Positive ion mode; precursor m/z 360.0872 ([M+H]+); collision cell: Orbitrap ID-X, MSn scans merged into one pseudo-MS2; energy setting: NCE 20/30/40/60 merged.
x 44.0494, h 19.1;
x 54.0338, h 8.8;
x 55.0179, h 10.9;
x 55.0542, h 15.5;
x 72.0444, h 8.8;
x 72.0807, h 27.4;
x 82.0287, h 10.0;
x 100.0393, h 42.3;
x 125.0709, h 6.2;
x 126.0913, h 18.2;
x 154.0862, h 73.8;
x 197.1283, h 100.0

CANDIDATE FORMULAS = C10H18FN3O8S (+0.2 ppm), C14H19ClN3O4P (-0.7 ppm), C15H19Cl2N3O3 (-1.2 ppm), C11H19FNO9P (+5.0 ppm); 57 CHNOPSFCl formulas within 5 ppm
FORMULA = C15H19Cl2N3O3
GROUPS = amide, lactam, pyridine, aryl chloride
SMILES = CN1CC(C(=O)NC(C)(C)COc2ncc(Cl)cc2Cl)CC1=O
